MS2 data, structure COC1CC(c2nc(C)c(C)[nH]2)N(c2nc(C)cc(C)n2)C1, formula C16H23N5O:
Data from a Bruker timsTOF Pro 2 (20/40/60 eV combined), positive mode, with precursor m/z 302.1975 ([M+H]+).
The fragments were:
97.0767(0.14)
147.0926(1.00)
148.0889(0.47)
174.1037(0.54)
180.1141(0.18)
206.1296(0.47)
270.1719(0.11)
302.1982(0.49)
